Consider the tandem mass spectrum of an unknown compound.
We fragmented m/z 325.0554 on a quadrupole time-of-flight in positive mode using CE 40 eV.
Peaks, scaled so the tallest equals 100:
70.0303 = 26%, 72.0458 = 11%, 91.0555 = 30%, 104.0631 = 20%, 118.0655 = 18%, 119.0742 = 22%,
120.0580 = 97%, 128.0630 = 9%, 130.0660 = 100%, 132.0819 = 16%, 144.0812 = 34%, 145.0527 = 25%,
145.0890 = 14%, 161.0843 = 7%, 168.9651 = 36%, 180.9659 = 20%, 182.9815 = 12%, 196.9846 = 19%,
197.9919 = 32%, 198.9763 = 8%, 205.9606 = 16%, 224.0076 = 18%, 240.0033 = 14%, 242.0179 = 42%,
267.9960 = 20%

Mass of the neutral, [M+H]+ basis: 325.0554 - 1.0073 = 324.0481 Da
The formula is C14H17BrN2O2 (+2.4 ppm, RDBE 7).
Which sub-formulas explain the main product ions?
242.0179 C10H13BrNO+, loss of C4H5NO
197.9919 C8H9BrN+, loss of C6H9NO2
168.9651 C7H6Br+, loss of C7H12N2O2
144.0812 C10H10N+, loss of C4H8BrNO2
130.0660 C9H8N+, loss of C5H10BrNO2
120.0580 C8H8O+, loss of C6H10BrN2O
91.0555 C7H7+, loss of C7H11BrN2O2; benzyl/tropylium
Fragment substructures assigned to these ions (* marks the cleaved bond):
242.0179 *N1CCOC(c2ccccc2Br)C1
168.9651 *C(*)c1ccccc1Br
ID: O=C(NC1CC1)N1CCOC(c2ccccc2Br)C1  FORMULA: C14H17BrN2O2
